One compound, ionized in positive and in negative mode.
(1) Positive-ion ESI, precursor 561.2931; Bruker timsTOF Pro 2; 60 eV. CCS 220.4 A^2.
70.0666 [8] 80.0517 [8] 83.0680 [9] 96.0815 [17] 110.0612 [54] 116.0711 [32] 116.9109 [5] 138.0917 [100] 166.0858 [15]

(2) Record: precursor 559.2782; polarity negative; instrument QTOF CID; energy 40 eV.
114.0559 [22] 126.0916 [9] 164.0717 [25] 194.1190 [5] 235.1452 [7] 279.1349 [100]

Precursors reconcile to 280.1429 from 561.2931 as [2M+H]+, 280.1427 from 559.2782 as [2M-H]-.
{"formula": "C14H20N2O4", "fragments": "from the [2M-H]- precursor, 279.1349 C14H19N2O4-, 235.1452 C13H19N2O2-, 164.0717 C9H10NO2-, 126.0916 C7H12NO-, 114.0559 C5H8NO2-", "smiles": "Cc1noc(C)c1CC(C)C(=O)N(CC(=O)O)C1CC1"}
